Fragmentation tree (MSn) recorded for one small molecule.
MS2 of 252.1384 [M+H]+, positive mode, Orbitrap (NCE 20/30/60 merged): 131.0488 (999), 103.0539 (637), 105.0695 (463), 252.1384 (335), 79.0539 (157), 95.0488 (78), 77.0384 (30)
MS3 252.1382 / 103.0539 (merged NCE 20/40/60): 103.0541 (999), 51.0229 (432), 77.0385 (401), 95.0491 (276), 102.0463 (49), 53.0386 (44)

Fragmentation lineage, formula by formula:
C17H18NO+, minus C9H11NO gives C8H7+
1. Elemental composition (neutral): C17H17NO
2. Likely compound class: Phenylpropanoids and polyketides > Cinnamic acids and derivatives > Cinnamic acid amides
3. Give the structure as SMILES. N(CCc1ccccc1)C(=O)C=Cc1ccccc1
4. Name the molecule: N-Phenethylcinnamamide
5. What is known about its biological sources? Acmella radicans, Spilanthes radicans, Clausena lansium, among others
